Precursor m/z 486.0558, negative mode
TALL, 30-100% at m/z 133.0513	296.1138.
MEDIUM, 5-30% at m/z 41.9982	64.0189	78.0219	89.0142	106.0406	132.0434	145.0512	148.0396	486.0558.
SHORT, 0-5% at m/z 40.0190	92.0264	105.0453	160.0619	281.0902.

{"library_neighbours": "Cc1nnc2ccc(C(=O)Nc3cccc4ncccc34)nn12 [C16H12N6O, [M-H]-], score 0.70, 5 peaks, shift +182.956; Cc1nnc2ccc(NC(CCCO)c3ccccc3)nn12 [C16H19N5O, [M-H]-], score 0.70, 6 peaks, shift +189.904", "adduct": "[M-H]-", "formula": "C22H19Cl2N5O2S", "smiles": "COc1ccc(C(=O)NCCc2nnc3ccc(SCc4ccc(Cl)cc4Cl)nn23)cc1", "instrument": "Orbitrap ID-X, MSn scans merged into one pseudo-MS2", "collision_energy": "stepped or merged NCE 20/30/40/60"}
